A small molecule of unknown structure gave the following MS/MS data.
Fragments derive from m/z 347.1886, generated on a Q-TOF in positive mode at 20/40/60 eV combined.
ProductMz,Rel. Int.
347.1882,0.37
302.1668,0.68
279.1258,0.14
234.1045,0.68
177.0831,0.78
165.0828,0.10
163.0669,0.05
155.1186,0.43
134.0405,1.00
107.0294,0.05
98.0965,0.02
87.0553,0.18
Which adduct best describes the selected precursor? [M+H]+. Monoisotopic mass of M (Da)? 346.1805. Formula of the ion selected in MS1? C18H24FN4O2+. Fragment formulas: 302.1668 C17H21FN3O+; 279.1258 C13H16FN4O2+; 234.1045 C12H13FN3O+; 177.0831 C10H10FN2+; 165.0828 C9H10FN2+; 155.1186 C8H15N2O+; 134.0405 C8H5FN+; 87.0553 C3H7N2O+. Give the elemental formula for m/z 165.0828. C9H10FN2+. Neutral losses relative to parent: CH3NO (formamide (or NH3 + CO)) to 302.1668. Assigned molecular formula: C18H23FN4O2. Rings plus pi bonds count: 9. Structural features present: amide, tertiary amine, nitrile, benzene ring, aryl fluoride. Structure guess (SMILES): CN(Cc1cc(C#N)ccc1F)C(=O)CN(CC(N)=O)C1CCCC1.
